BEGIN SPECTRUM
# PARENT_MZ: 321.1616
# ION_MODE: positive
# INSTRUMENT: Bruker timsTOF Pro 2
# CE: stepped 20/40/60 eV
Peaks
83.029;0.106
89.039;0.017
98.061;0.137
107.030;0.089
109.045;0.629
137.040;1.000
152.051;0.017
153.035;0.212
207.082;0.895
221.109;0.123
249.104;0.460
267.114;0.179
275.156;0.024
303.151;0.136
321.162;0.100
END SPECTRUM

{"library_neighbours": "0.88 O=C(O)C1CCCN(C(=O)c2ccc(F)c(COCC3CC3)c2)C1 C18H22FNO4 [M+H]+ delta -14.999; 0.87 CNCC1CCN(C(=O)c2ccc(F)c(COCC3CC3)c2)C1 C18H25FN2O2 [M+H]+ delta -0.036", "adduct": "[M+H]+", "candidate_formulas": "C17H21FN2O3 (+2.2 ppm), C20H20N2O2 (+5.8 ppm), C10H24N8S2 (-6.9 ppm), C14H22F6O (-9.9 ppm); 35 CHNOPSFCl formulas within 10 ppm", "formula": "C17H21FN2O3", "groups": "amide, lactam, benzene ring, aryl fluoride", "smiles": "C1(COCc2cc(C(=O)NC3CCN(C)C3=O)ccc2F)CC1"}
